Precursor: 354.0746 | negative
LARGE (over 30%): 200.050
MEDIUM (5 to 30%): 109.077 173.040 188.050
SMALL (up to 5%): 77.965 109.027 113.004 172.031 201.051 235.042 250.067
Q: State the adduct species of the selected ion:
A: [M-H]-
Q: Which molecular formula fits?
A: C12H16F3N3O4S
Q: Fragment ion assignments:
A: 200.050 C7H10N3O2S-; 188.050 C6H10N3O2S-; 173.040 C6H9N2O2S-
Q: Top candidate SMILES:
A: Cc1nn(C)c(C)c1S(=O)(=O)N1CC(C(=O)O)C(C(F)(F)F)C1
Q: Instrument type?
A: Bruker timsTOF Pro 2
Q: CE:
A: 40 eV
Q: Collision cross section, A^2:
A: 164.8
